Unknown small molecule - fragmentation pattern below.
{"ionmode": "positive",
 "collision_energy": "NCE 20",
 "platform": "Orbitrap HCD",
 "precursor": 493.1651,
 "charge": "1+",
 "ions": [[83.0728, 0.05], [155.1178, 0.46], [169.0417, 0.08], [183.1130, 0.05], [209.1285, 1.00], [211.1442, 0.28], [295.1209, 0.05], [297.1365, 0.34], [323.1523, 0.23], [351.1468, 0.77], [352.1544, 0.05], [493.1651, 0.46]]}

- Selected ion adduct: [M+H]+
- Monoisotopic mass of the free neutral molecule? 492.1583
- Looking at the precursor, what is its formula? C25H31Cl2N2O4+
- Top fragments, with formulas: 351.1468 C18H24ClN2O3+; 297.1365 C15H22ClN2O2+; 211.1442 C11H19N2O2+; 209.1285 C11H17N2O2+; 155.1178 C8H15N2O+
- Fragment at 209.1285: C11H17N2O2+
- Loss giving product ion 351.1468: C7H7ClO
- From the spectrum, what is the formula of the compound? C25H30Cl2N2O4
- In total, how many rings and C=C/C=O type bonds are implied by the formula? 11
- Which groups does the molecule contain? amide; benzene ring; aryl chloride
- Elucidated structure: Cc1cc(Cl)ccc1OC(C)C(=O)N1CCCN(C(=O)C(C)Oc2ccc(Cl)cc2C)CC1
